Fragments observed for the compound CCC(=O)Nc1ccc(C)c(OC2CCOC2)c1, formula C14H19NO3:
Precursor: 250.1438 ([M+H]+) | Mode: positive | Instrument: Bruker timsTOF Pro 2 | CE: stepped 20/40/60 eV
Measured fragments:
strong (>30%): 109.053 124.076 [C7H10NO+] 180.102 [C10H14NO2+]
medium (5-30%): 71.050 [C4H7O+] 77.039 [C6H5+] 79.055 [C6H7+] 107.050 [C7H7O+] 250.145 [C14H20NO3+]
Collision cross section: 154.2
